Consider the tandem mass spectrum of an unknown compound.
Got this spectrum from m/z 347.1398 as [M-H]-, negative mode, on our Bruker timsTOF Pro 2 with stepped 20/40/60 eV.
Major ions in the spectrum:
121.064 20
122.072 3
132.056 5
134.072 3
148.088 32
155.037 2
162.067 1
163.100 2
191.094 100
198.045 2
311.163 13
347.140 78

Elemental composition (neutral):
C16H21ClN6O
Molecular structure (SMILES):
c1(C(=O)N2CCCCC2c2n[nH]c(C)n2)nc(C(C)C)ncc1Cl
